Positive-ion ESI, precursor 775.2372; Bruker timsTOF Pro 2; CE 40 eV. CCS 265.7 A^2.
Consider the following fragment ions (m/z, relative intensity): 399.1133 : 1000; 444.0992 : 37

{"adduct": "[2M+Na]+", "neutral_mass": "376.1235", "formula": "C19H18F2N2O4"}
